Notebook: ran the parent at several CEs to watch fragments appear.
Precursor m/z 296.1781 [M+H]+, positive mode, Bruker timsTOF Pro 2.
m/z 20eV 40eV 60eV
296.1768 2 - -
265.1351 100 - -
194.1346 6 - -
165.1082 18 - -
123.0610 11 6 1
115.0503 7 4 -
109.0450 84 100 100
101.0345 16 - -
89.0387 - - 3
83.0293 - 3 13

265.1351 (C14H18FN2O2+) rules the low-energy spectrum, and 109.0450 (C7H6F+) rules the high-energy one.
formula	C15H22FN3O2
smiles	C(=O)(NC)NC(=O)CNC(Cc1ccc(F)cc1)C(C)C
